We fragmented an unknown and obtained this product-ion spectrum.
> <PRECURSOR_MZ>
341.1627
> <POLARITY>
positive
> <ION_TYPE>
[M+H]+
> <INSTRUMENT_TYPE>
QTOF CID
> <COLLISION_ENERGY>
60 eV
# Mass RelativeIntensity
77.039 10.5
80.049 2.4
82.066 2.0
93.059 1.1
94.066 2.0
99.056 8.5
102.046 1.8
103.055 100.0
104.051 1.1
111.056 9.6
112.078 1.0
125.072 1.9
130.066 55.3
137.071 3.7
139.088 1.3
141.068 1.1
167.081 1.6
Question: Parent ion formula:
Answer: C18H21N4O3+
Question: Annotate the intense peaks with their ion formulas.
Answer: 130.066 C9H8N+, 103.055 C8H7+, 77.039 C6H5+
Question: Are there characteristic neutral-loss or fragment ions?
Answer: 77.039 = phenyl
Question: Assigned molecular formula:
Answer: C18H20N4O3
Question: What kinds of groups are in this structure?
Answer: amide; nitrile; benzene ring; pyrazole
Question: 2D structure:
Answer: C1(Oc2cnn(C)c2)COCC1NC(=O)Cc1ccccc1CC#N
